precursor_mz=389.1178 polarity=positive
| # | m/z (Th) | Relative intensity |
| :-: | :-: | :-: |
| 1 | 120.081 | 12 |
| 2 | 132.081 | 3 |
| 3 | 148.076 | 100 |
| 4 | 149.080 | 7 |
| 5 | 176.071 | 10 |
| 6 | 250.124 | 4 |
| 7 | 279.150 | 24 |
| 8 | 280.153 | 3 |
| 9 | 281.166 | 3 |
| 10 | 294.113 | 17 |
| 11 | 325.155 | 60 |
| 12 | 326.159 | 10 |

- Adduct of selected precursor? [M+H]+
- Which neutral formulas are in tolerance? C19H20N2O5S (+3.2 ppm), C14H26FO7PS (-4.0 ppm), C17H26ClN2O2PS (-9.2 ppm); 164 CHNOPSFCl formulas within 10 ppm
- Empirical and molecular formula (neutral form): C19H20N2O5S
- Which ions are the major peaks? 176.071 C10H10NO2+, 148.076 C9H10NO+, 132.081 C9H10N+, 120.081 C8H10N+
- Give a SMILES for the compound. CNC(=O)c1ccc(CS(=O)(=O)N2CCc3ccccc3C2C(=O)O)cc1
- MS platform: Bruker timsTOF Pro 2
- Collision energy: 20 eV
